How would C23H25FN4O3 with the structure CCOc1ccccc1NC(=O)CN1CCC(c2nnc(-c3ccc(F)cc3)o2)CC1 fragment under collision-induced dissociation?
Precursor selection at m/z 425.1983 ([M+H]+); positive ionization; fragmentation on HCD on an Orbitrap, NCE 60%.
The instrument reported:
abundant (30-100%) at m/z 96.080 [C6H10N+].
less abundant (5-30%) at m/z 217.077 [C12H10FN2O+]	260.119 [C14H15FN3O+].
low abundance (0-5%) at m/z 68.049 [C4H6N+]	123.024.
